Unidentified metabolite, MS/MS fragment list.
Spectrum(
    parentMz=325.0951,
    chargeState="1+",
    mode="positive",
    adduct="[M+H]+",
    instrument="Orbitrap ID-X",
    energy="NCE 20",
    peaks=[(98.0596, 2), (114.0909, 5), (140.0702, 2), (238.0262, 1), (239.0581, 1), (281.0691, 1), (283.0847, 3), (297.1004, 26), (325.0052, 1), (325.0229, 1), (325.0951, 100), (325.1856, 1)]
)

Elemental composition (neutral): C15H17ClN2O4
Give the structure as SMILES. N1(c2ccc(OC)c(Cl)c2)C(=O)CC(N2CCOCC2)C1=O
